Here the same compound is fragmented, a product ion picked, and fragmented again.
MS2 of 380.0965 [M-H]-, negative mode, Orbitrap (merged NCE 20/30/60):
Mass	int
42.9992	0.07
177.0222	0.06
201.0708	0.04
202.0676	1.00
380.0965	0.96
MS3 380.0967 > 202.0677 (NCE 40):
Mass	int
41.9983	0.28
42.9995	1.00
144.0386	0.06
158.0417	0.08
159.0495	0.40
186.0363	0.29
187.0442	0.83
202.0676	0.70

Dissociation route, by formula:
C19H16BClN3O3- -(C9H7ClN2)-> C10H9BNO3-
Formula: C19H17BClN3O3. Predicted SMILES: CC1(C)OB(O)c2cc(NC(=O)c3ccc(-n4cccn4)cc3Cl)ccc21.
